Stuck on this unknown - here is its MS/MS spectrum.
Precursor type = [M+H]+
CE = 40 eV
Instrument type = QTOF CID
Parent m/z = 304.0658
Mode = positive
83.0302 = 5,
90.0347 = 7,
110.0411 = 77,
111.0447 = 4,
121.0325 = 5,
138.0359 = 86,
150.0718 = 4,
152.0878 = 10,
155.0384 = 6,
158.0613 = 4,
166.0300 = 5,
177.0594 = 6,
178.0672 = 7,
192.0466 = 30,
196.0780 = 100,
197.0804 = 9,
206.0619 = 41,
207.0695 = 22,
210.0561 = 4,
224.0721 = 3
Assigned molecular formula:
C12H14FNO5S
Please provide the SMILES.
CC(C)(C(=O)Nc1cc(C(=O)O)ccc1F)S(C)(=O)=O
Can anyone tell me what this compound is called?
4-fluoro-3-(2-methanesulfonyl-2-methylpropanamido)benzoic acid
